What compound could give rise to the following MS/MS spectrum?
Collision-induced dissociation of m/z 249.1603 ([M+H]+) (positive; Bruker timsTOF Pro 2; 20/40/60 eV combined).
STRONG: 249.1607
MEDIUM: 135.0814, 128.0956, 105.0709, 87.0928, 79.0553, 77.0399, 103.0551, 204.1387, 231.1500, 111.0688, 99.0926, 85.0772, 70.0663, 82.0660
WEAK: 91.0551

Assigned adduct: [M+H]+. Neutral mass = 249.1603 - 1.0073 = 248.1530 Da.
Got 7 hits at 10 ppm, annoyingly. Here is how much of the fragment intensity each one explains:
C14H20N2O2 +2.2 ppm, 100%
C11H21FN2O3 -2.4 ppm, 73%
C7H17FN8O +8.4 ppm, 97%
best_formula=C14H20N2O2 ppm_error=+2.2 rdbe=6
Top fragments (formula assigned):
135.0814 C9H11O+, loss of C5H10N2O
128.0956 C6H12N2O+, loss of C8H9O
105.0709 C8H9+, loss of C6H12N2O2
103.0551 C8H7+, loss of C6H14N2O2
87.0928 C4H11N2+, loss of C10H10O2
79.0553 C6H7+, loss of C8H14N2O2
77.0399 C6H5+, loss of C8H16N2O2; phenyl
Structural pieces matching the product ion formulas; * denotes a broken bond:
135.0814 *COc1ccc(CC)cc1
128.0956 *CC(=O)N1CCC(N)C1
105.0709 *c1ccc(CC)cc1
103.0551 *c1ccc(CC)cc1
What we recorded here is 1-[(3R)-3-aminopyrrolidin-1-yl]-2-(4-ethylphenoxy)ethan-1-one, with formula C14H20N2O2 and SMILES O=C(COc1ccc(CC)cc1)N1CCC(N)C1.
